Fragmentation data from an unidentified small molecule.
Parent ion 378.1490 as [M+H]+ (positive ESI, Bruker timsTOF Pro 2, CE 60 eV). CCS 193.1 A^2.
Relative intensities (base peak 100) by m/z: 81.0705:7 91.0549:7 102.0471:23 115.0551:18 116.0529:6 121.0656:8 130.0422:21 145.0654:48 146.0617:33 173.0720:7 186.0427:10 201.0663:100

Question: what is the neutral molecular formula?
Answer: C18H23N3O4S
Question: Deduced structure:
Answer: COc1cccc(-c2cc(C(=O)NC3CCC(S(C)(=O)=O)CC3)[nH]n2)c1
